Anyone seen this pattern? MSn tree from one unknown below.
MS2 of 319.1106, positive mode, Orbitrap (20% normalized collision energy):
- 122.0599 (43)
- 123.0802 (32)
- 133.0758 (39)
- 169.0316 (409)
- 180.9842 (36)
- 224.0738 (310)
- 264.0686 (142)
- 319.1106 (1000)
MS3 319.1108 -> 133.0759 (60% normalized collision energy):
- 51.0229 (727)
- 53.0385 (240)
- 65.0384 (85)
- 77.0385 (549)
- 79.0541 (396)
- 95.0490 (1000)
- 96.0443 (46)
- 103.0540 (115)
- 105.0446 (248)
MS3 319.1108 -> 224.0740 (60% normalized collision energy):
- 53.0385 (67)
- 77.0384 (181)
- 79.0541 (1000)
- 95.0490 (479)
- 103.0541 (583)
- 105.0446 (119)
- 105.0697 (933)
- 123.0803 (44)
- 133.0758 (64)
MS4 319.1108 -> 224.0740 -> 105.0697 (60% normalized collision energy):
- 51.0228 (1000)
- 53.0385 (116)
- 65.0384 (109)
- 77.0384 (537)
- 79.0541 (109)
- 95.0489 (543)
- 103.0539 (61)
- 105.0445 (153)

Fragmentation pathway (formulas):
C16H19N2O3S+ -(C8H10O3S)-> C8H9N2+
C16H19N2O3S+ -(C5H5NO)-> C11H14NO2S+ -(C3H5NO2S)-> C8H9+
State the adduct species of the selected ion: [M+H]+. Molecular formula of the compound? C16H18N2O3S. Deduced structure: Cc1ccc(S(=O)(=O)N2CC(Oc3cccnc3)C2)cc1C.
